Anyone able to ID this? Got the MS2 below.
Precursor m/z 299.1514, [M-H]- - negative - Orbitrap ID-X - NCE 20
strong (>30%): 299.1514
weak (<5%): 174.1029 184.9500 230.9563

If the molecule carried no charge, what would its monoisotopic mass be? 300.1586. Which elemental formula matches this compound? C16H20N4O2. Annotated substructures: amide; lactam; benzene ring; imidazole. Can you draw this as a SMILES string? C(C)Cn1c(NC(=O)C2CCCC(=O)N2)nc2ccccc21.
